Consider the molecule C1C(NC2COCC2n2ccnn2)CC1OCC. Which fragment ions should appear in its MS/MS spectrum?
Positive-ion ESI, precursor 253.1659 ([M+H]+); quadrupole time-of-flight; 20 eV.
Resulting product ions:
71.050 43
84.045 6
86.060 12
99.081 69
126.079 38
127.087 61
153.102 7
155.094 26
179.118 29
184.134 8
207.127 8
253.167 100
